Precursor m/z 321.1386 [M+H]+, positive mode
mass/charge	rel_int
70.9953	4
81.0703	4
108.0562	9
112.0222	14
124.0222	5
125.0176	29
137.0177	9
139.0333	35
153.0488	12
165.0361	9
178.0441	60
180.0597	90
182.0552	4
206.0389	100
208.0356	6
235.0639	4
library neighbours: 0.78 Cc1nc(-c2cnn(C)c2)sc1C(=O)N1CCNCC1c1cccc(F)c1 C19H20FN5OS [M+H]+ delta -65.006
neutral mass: 320.1307
formula: C15H20N4O2S
precursor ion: C15H21N4O2S+
fragments: 206.0389 C9H8N3OS+, 180.0597 C8H10N3S+, 178.0441 C8H8N3S+, 153.0488 C7H9N2S+, 139.0333 C6H7N2S+, 137.0177 C6H5N2S+, 125.0176 C5H5N2S+, 81.0703 C6H9+
rdbe: 8
smiles: Cc1nc(-c2cnn(C)c2)sc1C(=O)NCCC1CCCO1
instrument: Bruker timsTOF Pro 2
collision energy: 40 eV
ccs: 179.8
